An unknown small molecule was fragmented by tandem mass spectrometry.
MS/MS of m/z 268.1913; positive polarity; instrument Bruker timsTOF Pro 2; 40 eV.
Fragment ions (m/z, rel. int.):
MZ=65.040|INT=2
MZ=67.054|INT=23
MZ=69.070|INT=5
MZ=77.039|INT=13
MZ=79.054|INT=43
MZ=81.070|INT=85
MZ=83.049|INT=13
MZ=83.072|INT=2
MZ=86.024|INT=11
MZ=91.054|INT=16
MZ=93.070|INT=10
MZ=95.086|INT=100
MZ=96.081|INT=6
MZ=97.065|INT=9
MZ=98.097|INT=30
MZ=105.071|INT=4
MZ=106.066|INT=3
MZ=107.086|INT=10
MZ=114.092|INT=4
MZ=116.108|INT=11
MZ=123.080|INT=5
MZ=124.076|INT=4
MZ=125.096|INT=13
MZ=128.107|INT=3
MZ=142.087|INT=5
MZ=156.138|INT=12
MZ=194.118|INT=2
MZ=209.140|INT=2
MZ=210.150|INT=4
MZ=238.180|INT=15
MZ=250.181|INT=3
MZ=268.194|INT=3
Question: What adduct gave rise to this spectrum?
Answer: [M+H]+
Question: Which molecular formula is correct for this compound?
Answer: C15H25NO3
Question: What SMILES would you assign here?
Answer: CC1(C)CN(C(=O)C2(C3CC3)CCOCC2)CC1O
